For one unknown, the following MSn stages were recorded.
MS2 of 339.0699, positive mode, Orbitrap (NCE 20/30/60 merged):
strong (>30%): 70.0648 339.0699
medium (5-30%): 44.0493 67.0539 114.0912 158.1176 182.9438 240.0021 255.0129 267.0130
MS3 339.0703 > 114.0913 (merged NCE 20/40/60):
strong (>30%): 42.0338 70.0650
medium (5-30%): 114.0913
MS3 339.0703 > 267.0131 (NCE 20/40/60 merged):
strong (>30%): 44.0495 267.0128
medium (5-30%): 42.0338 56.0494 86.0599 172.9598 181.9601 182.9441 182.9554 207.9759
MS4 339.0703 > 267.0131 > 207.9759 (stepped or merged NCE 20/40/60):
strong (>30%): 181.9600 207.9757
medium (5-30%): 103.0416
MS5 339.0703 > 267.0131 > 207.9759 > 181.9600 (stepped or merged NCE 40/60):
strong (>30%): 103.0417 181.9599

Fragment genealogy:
C15H20BrN2O2+ -(C9H8BrNO)-> C6H12NO+
C15H20BrN2O2+ -(C4H8O)-> C11H12BrN2O+ -(C2H5NO)-> C9H7BrN+ -(C2H2)-> C7H5BrN+
Give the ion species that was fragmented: [M+H]+
Which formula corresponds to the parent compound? C15H19BrN2O2
Give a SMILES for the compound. O=C(NC1CN(C2CCOCC2)C1)c1cccc(Br)c1
